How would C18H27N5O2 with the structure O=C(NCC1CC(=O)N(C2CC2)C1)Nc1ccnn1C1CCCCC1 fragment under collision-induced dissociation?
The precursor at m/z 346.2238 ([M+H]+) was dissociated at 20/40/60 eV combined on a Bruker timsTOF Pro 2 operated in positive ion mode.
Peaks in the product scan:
[72.0809,0.169]|[82.0398,0.051]|[83.0857,0.058]|[84.0556,0.792]|[98.0602,0.033]|[110.0352,0.779]|[155.1187,0.490]|[166.1345,0.029]|[181.0974,0.118]|[192.1140,1.000]|[264.1455,0.091]|[346.2236,0.121]
Collision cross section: 179.4
